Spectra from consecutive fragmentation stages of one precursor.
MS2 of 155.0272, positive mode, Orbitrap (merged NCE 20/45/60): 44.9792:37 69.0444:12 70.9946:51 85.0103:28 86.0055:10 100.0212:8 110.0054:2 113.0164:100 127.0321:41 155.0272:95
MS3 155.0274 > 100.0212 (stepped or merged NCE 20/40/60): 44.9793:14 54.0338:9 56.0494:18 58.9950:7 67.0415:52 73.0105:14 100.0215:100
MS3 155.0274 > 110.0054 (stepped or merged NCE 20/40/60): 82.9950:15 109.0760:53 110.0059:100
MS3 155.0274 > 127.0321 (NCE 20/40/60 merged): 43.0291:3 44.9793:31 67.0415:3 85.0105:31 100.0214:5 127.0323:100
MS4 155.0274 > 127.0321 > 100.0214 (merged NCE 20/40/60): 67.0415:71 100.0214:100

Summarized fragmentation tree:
C6H7N2OS+ -(C2HNO)-> C4H6NS+
C6H7N2OS+ -(CH3NO)-> C5H4NS+
C6H7N2OS+ -(CO)-> C5H7N2S+ -(CHN)-> C4H6NS+
1. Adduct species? [M+H-H2O]+
2. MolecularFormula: C6H8N2O2S
3. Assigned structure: Nc1nc(CCC(=O)O)cs1
